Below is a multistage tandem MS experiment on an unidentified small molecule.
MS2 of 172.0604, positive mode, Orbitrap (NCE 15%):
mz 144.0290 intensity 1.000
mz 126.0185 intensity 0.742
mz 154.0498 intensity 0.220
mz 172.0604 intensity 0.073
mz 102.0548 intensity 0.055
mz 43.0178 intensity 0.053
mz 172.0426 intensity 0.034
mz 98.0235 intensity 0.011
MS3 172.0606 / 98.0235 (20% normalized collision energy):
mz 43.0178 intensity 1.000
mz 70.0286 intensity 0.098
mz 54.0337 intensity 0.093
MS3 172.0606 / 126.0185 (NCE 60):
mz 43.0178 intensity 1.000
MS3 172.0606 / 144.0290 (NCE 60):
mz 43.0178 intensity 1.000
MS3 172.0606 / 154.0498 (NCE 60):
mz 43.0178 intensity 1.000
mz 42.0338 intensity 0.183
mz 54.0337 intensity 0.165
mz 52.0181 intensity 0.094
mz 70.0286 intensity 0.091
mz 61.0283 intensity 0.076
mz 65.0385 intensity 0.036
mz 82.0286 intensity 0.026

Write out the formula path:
C7H10NO4+, minus C3H6O2 gives C4H4NO2+
C7H10NO4+, minus C2H6O gives C5H4NO3+
C7H10NO4+, minus C2H4 gives C5H6NO4+
C7H10NO4+, minus H2O gives C7H8NO3+
Which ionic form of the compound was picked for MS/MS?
[M+H]+
Molecular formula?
C7H9NO4
Identified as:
5-Ethoxy-2-methyloxazole-4-carboxylic acid
Connectivity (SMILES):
CCOc1oc(C)nc1C(=O)O
